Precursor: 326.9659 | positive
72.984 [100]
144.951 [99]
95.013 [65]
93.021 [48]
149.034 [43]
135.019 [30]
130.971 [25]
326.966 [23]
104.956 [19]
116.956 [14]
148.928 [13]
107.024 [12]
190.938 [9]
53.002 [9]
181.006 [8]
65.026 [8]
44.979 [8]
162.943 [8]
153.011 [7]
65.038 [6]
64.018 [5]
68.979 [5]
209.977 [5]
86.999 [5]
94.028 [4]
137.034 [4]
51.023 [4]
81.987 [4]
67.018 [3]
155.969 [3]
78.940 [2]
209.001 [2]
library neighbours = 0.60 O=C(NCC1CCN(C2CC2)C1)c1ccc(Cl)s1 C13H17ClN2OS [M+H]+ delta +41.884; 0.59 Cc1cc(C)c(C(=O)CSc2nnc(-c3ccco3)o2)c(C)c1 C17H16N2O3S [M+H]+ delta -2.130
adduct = [M+H]+
formula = C12H7ClN2O3S2
smiles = O=C(CSc1nnc(-c2ccco2)o1)c1ccc(Cl)s1
instrument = Orbitrap ID-X, MSn scans merged into one pseudo-MS2
collision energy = NCE 20/30/40/60 merged
